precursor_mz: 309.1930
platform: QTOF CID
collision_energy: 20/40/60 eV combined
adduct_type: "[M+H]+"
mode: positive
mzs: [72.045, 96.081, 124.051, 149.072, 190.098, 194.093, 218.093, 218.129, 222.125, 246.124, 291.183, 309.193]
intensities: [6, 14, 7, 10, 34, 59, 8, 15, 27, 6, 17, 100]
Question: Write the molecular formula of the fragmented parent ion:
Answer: C15H25N4O3+
Question: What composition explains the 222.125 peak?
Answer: C11H16N3O2+
Question: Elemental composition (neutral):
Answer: C15H24N4O3
Question: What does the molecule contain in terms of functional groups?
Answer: amide; alcohol; aniline nitrogen; piperidine; pyrimidine
Question: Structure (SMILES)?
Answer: CCOc1cc(N2CCCC(O)(CC(=O)N(C)C)C2)ncn1
